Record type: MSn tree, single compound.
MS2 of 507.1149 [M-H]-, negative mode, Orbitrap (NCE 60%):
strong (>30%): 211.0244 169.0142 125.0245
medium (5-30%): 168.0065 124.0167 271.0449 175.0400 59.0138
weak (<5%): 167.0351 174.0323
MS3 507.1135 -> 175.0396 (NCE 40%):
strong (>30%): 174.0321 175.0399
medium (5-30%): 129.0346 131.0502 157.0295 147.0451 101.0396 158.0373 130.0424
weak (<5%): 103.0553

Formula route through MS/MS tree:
C23H23O13- -(C13H16O10)-> C10H7O3-
So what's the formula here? C23H24O13. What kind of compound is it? Benzenoids > Benzene and substituted derivatives > Benzoic acids and derivatives. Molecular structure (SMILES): C1CC(=O)c2c(O)ccc(O)c2C1OC1OC(COC(=O)c2cc(O)c(O)c(O)c2)C(O)C(O)C1O.
